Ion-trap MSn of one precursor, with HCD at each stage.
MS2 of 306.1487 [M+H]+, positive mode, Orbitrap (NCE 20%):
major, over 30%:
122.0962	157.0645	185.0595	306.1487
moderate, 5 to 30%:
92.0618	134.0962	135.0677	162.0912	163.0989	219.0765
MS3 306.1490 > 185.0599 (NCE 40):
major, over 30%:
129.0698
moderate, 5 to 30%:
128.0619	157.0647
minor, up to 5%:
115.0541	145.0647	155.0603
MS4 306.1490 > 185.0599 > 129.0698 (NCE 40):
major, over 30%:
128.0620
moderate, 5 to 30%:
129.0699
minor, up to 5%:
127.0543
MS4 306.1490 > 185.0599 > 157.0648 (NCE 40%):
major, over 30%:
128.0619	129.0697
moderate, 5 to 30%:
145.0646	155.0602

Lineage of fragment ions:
C20H20NO2+ -(C8H11N)-> C12H9O2+ -(C2O2)-> C10H9+
C20H20NO2+ -(C8H11N)-> C12H9O2+ -(CO)-> C11H9O+
Formula: C20H19NO2
Smiles: CCN(C(=O)COc1cccc2ccccc12)c1ccccc1
